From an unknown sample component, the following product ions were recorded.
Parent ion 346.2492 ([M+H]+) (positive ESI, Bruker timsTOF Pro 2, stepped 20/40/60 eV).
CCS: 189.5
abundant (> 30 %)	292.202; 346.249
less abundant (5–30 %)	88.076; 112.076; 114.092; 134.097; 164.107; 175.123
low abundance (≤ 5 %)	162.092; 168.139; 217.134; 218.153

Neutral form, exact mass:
345.2416
Formula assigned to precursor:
C20H32N3O2+
Propose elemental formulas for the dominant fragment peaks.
292.202 C16H26N3O2+, 175.123 C11H15N2+, 164.107 C10H14NO+, 162.092 C10H12NO+, 134.097 C9H12N+, 114.092 C6H12NO+, 112.076 C6H10NO+, 88.076 C4H10NO+
Interpret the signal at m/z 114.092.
C6H12NO+
What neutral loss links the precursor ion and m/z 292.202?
C4H6
Neutral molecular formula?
C20H31N3O2
Determine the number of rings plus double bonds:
7
Functional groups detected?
amide, tertiary amine, pyridine, morpholine
Structure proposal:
CN1CCOC(CN(CC2CC2)C(=O)c2ccc(C(C)(C)C)cn2)C1
So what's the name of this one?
5-tert-butyl-N-(cyclopropylmethyl)-N-[(4-methylmorpholin-2-yl)methyl]pyridine-2-carboxamide
